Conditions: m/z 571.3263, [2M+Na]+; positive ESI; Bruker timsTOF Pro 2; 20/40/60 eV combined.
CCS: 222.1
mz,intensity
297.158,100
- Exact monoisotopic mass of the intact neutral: 274.1681
- Best-fit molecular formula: C16H22N2O2
